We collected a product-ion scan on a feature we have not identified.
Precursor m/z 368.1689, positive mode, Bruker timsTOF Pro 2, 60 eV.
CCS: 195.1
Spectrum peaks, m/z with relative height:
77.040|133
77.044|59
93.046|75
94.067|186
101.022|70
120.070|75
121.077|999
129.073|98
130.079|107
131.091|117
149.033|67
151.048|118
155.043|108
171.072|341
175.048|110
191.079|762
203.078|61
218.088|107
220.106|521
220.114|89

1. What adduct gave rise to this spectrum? [M+H]+
2. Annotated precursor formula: C17H21F3N5O+
3. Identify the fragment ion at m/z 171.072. C8H9F2N2+
4. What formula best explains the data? C17H20F3N5O
5. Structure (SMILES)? [nH]1nc(C2CCCN(C(=O)C3CCc4[nH]ncc4C3)C2)cc1C(F)(F)F
